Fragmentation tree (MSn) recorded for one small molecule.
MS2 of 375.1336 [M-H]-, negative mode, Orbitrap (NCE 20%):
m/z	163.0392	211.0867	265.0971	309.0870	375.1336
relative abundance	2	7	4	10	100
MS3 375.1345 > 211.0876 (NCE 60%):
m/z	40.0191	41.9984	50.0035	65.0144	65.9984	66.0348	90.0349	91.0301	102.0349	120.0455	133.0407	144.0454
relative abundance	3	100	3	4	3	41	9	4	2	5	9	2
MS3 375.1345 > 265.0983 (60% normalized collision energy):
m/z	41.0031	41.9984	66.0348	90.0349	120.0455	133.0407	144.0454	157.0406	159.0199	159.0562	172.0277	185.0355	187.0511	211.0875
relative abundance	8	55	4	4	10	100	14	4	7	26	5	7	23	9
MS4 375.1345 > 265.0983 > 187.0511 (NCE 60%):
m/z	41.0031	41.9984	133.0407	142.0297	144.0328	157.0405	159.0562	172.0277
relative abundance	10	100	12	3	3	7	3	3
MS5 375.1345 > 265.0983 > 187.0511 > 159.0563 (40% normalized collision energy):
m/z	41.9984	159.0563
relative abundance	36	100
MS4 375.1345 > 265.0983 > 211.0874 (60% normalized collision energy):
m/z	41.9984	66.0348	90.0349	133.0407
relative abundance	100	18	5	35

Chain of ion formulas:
C22H19N2O4- -(C9H8O3)-> C13H11N2O-
C22H19N2O4- -(C6H6O2)-> C16H13N2O2- -(C3H2O)-> C13H11N2O-
Which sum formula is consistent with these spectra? C22H20N2O4
Identify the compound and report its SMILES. O=C(Nc1cccc(NC(=O)C2C3CC4OC(=O)C2C4C3)c1)c1ccccc1
